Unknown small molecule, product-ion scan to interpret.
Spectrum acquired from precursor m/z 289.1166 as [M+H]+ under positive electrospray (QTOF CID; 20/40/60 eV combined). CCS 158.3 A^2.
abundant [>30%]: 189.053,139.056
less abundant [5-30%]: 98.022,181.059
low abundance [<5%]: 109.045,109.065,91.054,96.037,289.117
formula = C13H15F3N2O2
smiles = O(C)c1ccc(C(NC(=O)NCC=C)C(F)(F)F)cc1
